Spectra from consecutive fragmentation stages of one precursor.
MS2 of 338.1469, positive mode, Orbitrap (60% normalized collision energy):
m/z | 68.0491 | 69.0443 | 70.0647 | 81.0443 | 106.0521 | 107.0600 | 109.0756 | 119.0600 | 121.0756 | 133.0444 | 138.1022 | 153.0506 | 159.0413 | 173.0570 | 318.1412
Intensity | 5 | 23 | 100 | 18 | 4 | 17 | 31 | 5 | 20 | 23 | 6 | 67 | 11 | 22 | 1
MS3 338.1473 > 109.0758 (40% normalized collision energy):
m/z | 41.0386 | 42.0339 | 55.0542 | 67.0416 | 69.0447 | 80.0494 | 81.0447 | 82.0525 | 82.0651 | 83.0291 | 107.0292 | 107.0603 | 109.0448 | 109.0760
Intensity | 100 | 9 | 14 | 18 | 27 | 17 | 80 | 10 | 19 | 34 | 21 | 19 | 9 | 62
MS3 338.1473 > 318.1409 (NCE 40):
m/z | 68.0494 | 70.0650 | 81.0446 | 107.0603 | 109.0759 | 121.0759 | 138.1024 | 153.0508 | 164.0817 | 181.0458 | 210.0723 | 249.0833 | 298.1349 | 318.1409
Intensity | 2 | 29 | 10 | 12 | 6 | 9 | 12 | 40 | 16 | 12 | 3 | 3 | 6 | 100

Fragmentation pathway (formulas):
C17H19F3N3O+ -(C11H10F3NO)-> C6H9N2+
C17H19F3N3O+ -(FH)-> C17H18F2N3O+
ADDUCT	[M+H]+
FORMULA	C17H18F3N3O
SMILES	O=C(CCc1ccc(C(F)(F)F)cc1)N1CC(Cn2ccnc2)C1
